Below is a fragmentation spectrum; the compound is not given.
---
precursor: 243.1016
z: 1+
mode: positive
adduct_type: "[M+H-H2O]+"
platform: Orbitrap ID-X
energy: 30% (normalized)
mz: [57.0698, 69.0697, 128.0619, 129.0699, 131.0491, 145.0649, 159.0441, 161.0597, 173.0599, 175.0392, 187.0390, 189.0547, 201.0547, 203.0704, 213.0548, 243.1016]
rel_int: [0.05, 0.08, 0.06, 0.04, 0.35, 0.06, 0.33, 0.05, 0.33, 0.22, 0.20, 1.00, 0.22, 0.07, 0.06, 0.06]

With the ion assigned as [M+H-H2O]+, the free molecule has mass 243.1016 + 17.0033 = 260.1049.
5 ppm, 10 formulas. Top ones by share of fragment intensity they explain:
C15H16O4 +0.1 ppm, 100%
C6H18FN4O4P -0.3 ppm, 98%
C13H18F2OS +0.9 ppm, 64%
C7H18ClFN4O3 -1.0 ppm, 82%
The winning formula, C15H16O4, shows a +0.1 ppm deviation and RDBE 8.
Fragments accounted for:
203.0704 C12H11O3+, loss of C3H4
201.0547 C12H9O3+, loss of C3H6
189.0547 C11H9O3+, loss of C4H6
187.0390 C11H7O3+, loss of C4H8
175.0392 C10H7O3+, loss of isoprene (C5H8)
173.0599 C11H9O2+, loss of C4H6O
159.0441 C10H7O2+, loss of C5H8O
131.0491 C9H7O+, loss of C6H8O2
69.0697 C5H9+, loss of C10H6O3
Fragment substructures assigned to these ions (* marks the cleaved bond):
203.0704 *C(*)Cc1c(OC)ccc2ccc(=O)oc12
201.0547 *C(*)Cc1c(OC)ccc2ccc(=O)oc12
189.0547 *Cc1c(OC)ccc2ccc(=O)oc12
187.0390 *Cc1c(OC)ccc2ccc(=O)oc12
Identified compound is Auraptenol; C15H16O4; CC(=C)C(O)Cc1c(OC)ccc2ccc(=O)oc12
Class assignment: Phenylpropanoids and polyketides / Coumarins and derivatives
